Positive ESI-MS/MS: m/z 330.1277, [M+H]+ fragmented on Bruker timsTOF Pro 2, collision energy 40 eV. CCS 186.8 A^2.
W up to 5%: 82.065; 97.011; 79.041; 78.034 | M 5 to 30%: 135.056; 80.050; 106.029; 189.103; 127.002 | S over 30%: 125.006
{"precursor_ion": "C17H20N3O2S+", "formula": "C17H19N3O2S", "groups": "amide; pyridine; piperidine; thiophene", "smiles": "Cc1ccc(C(=O)NC2CCN(C(=O)c3ccncc3)CC2)s1", "name": "5-methyl-N-[1-(pyridine-4-carbonyl)piperidin-4-yl]thiophene-2-carboxamide"}
